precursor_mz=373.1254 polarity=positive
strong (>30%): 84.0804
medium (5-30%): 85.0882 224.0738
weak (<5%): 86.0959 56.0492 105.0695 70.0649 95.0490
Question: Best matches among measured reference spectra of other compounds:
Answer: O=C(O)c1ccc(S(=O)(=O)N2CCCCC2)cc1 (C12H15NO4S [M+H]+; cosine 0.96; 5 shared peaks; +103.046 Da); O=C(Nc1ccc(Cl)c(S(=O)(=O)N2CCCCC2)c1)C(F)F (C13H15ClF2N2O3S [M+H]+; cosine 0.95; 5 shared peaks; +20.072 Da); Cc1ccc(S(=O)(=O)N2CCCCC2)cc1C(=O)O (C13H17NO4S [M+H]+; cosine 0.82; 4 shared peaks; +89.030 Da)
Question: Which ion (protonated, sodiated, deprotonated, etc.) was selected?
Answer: [M+H]+
Question: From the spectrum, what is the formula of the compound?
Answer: C16H24N2O4S2
Question: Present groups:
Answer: sulfonamide; benzene ring; piperidine
Question: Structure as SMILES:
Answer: O=S(=O)(c1cccc(S(=O)(=O)N2CCCCC2)c1)N1CCCCC1
Question: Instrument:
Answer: Orbitrap ID-X
Question: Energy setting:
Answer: NCE 45
